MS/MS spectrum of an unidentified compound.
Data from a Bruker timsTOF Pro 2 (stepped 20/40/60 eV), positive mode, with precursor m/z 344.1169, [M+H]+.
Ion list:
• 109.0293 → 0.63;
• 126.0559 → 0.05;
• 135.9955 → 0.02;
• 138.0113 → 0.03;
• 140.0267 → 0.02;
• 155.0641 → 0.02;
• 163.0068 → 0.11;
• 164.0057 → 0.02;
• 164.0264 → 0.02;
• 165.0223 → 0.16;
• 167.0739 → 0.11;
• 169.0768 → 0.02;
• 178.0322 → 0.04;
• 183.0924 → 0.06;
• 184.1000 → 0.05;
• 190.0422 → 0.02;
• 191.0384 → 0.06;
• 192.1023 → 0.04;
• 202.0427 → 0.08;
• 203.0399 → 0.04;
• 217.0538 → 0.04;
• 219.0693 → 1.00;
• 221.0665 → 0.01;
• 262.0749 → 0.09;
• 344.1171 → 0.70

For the [M+H]+ case the neutral comes to 344.1169 - 1.0073 = 343.1096 Da.
Taking C18H18ClN3O2 from the 68 candidates at 10 ppm (+2.5 ppm error, RDBE 11).
Formulas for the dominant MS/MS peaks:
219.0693 C12H12ClN2+, loss of C6H7NO2
167.0739 C12H9N+, loss of C6H10ClN2O2
165.0223 C8H6ClN2+, loss of C10H13NO2
163.0068 C8H4ClN2+, loss of C10H15NO2
109.0293 C6H5O2+, loss of C12H14ClN3
Matched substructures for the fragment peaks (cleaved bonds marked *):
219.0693 *C1CCN(c2ccc(Cl)cc2C#N)CC1
109.0293 *C(=O)c1ccc(C)o1
Annotated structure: N-[1-(4-chloro-2-cyanophenyl)piperidin-4-yl]-5-methylfuran-2-carboxamide (C18H18ClN3O2), Cc1ccc(C(=O)NC2CCN(c3ccc(Cl)cc3C#N)CC2)o1
